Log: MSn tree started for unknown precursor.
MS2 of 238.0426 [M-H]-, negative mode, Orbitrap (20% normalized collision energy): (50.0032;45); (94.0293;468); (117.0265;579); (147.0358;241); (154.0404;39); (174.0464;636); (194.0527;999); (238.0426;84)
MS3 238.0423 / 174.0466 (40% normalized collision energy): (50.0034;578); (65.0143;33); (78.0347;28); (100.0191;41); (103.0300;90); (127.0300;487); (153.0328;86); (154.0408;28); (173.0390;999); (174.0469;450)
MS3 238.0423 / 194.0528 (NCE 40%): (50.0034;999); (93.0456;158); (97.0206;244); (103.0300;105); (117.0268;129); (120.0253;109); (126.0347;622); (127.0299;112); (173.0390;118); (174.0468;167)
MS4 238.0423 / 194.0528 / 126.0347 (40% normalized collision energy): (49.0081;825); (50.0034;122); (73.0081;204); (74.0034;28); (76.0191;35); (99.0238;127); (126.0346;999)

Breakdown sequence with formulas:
C10H6F2N3O2-, minus CHFO2 gives C9H5FN3-
C10H6F2N3O2-, minus CO2 gives C9H6F2N3-
1. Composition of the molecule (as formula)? C10H7F2N3O2
2. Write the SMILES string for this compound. c1(C(=O)O)cnn(-c2ccncc2)c1C(F)F
